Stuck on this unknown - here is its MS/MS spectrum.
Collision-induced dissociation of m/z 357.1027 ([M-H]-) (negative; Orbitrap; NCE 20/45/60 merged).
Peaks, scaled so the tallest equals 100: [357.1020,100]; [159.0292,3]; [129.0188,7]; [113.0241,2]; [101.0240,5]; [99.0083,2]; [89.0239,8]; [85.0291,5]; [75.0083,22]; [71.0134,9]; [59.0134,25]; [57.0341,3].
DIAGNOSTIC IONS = 113.0241 = hexuronic-acid or hexose ring fragment; 59.0134 = acetate or sugar cross-ring ion
FORMULA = C12H22O12
RDBE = 2
CLASS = Fatty Acyls / Fatty acyl glycosides
SMILES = O=C(O)C(O)C(O)C(OC1OC(CO)C(O)C(O)C1O)C(O)CO
NAME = Lactobionic acid
